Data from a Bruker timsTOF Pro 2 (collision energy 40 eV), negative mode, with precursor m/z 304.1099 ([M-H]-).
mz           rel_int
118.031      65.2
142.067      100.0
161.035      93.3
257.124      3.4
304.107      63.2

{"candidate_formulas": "C18H15N3O2 (+2.5 ppm), C8H22ClFN5O2P (-3.9 ppm), C12H20ClN3O4 (+9.6 ppm); 37 CHNOPSFCl formulas within 10 ppm", "formula": "C18H15N3O2", "fragments": "161.035 C8H5N2O2-, 142.067 C10H8N-, 118.031 C7H4NO-", "smiles": "Cc1ccc2cc(C(=O)Nc3ccc(C(N)=O)cc3)ccc2n1"}
